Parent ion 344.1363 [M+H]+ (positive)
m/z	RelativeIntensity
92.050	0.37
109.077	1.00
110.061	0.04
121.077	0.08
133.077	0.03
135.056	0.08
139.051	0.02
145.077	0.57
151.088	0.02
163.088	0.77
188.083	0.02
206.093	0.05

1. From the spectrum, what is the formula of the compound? C16H17N5O4
2. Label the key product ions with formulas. 206.093 C10H12N3O2+; 163.088 C9H11N2O+; 145.077 C9H9N2+; 135.056 C7H7N2O+; 121.077 C7H9N2+; 109.077 C6H9N2+; 92.050 C6H6N+
3. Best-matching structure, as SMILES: Cc1cccc(NC(=O)CCNC(=O)Nc2cccc([N+](=O)[O-])c2)n1
4. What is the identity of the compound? N-(6-methylpyridin-2-yl)-3-{[(3-nitrophenyl)carbamoyl]amino}propanamide
5. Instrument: Bruker timsTOF Pro 2
6. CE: 40 eV
7. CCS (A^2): 180.6
